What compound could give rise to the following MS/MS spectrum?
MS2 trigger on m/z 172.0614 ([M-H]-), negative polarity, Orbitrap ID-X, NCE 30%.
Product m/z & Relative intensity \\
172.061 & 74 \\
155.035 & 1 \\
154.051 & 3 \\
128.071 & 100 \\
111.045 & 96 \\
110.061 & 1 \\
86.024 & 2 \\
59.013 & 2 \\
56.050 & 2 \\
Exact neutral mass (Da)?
173.0688
The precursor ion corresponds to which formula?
C7H10NO4-
Formula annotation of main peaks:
154.051 C7H8NO3-; 128.071 C6H10NO2-; 111.045 C6H7O2-
m/z 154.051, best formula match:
C7H8NO3-
So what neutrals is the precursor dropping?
H2O (water) to 154.051; CO2 (carbon dioxide) to 128.071
Anyone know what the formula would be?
C7H11NO4
What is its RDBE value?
3
Can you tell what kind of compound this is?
Amino acids, peptides, and analogues
What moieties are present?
carboxylic acid, primary amine
Structure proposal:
NC1(C(=O)O)CCC(C(=O)O)C1
Substance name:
trans-ACPD
